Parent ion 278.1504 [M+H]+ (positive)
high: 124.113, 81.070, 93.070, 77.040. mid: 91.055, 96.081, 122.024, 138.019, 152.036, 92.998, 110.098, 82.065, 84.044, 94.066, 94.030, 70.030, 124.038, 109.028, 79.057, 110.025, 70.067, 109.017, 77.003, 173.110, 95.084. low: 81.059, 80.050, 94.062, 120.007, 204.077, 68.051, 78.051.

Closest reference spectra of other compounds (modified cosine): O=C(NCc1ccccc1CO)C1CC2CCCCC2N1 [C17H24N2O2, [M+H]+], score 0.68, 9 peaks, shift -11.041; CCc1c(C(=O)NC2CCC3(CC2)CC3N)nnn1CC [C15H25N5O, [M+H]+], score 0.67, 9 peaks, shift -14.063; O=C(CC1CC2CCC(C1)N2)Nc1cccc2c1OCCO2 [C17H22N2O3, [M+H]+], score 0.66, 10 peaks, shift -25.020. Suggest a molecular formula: C14H19N3O3. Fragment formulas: 152.036 C7H6NO3+; 138.019 C6H4NO3+; 122.024 C6H4NO2+; 96.081 C6H10N+; 93.070 C7H9+; 91.055 C7H7+; 81.070 C6H9+; 77.040 C6H5+. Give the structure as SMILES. COc1cc(=O)[nH]cc1C(=O)NC12CCCC1CNC2. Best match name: rac-N-[(3aR,6aS)-octahydrocyclopenta[c]pyrrol-3a-yl]-4-methoxy-6-oxo-1,6-dihydropyridine-3-carboxamide. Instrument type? Bruker timsTOF Pro 2. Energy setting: 60 eV. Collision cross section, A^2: 165.9.
